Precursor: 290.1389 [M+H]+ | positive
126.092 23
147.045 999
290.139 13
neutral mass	289.1314
formula	C16H19NO4
smiles	CC(CN(C(=O)c1ccc2c(c1)CCO2)C1CC1)C(=O)O
instrument	Bruker timsTOF Pro 2
collision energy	20 eV
ccs	165.3
